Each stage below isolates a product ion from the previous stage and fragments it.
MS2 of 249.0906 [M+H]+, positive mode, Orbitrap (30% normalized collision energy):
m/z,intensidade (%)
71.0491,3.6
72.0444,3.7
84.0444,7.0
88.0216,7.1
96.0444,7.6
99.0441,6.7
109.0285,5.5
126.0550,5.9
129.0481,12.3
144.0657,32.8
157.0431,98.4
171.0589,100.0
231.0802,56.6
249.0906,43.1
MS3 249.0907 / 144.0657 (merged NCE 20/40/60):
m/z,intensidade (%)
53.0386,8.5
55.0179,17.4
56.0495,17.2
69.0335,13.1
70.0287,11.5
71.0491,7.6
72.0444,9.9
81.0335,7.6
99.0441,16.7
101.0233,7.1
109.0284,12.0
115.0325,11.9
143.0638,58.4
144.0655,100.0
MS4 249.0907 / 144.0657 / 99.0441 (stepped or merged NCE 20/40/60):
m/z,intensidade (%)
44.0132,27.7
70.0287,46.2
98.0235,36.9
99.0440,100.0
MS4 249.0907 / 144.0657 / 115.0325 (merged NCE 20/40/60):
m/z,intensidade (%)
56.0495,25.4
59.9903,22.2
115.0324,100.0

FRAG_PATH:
C9H17N2O4S+, minus C3H7NOS gives C6H10NO3+, minus CH3NO gives C5H7O2+
- Neutral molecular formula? C9H16N2O4S
- Which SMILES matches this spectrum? CCNC1=NC2C(OC(CO)C(O)C2O)S1
